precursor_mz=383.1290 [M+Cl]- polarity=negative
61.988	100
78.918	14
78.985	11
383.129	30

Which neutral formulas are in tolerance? C17H21FN4O3 (-0.5 ppm), C14H25ClF4N2O (+1.3 ppm), C9H23ClF2N8O2 (-1.3 ppm), C18H25N2O3P (-2.0 ppm), C10H21FN10OS (-2.5 ppm); 30 CHNOPSFCl formulas within 5 ppm
Molecular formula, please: C17H21FN4O3
List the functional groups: amide; pyrimidine; aryl fluoride
Report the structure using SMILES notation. Cc1noc(C)c1CC(=O)NC1CCC(Oc2ncc(F)cn2)CC1
Instrument: Orbitrap ID-X
Energy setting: stepped or merged NCE 15/20/60
